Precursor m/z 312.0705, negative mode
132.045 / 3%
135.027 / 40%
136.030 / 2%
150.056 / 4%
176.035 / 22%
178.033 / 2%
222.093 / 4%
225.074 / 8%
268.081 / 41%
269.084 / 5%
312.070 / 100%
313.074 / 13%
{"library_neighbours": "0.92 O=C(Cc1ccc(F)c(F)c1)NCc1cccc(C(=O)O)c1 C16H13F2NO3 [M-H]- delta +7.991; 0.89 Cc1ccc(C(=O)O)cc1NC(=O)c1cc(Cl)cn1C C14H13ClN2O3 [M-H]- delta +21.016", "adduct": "[M-H]-", "candidate_formulas": "C17H15NO3S (+1.6 ppm), C12H16ClN5OS (+4.4 ppm), C13H15NO8 (-6.4 ppm), C12H13F2N5OS (-9.9 ppm); 53 CHNOPSFCl formulas within 10 ppm", "formula": "C17H15NO3S", "neutral_losses": "CO2 (carbon dioxide) to 268.081", "smiles": "O=C(O)c1cccc(CNC(=O)C2CSc3ccccc32)c1", "name": "3-{[(2,3-dihydro-1-benzothiophen-3-yl)formamido]methyl}benzoic acid", "instrument": "Bruker timsTOF Pro 2", "collision_energy": "20 eV", "ccs": "176.3"}
